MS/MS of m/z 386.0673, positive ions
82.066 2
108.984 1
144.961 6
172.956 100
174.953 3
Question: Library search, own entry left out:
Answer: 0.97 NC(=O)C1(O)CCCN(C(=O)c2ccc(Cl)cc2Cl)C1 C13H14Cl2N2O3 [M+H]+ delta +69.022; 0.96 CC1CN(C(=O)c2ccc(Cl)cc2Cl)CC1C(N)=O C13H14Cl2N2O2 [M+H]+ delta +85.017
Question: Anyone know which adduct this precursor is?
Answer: [M+H]+
Question: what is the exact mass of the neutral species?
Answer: 385.0596
Question: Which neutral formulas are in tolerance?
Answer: C11H14ClF2N5O6 (-0.1 ppm), C16H17Cl2N3O4 (+1.1 ppm), C13H19ClF2N3O2PS (+2.1 ppm), C11H16FN3O9S (+2.3 ppm), C14H13ClFN5O5 (+2.9 ppm); 174 CHNOPSFCl formulas within 10 ppm
Question: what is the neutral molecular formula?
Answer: C16H17Cl2N3O4
Question: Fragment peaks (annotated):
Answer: 172.956 C7H3Cl2O+, 144.961 C6H3Cl2+
Question: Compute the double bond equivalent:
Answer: 9
Question: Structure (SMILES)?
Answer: COCc1noc(C2(NC(=O)c3ccc(Cl)cc3Cl)CCOCC2)n1
Question: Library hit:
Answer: 2,4-dichloro-N-{4-[3-(methoxymethyl)-1,2,4-oxadiazol-5-yl]oxan-4-yl}benzamide
Question: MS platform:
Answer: Bruker timsTOF Pro 2
Question: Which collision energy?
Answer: 40 eV
Question: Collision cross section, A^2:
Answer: 185.8
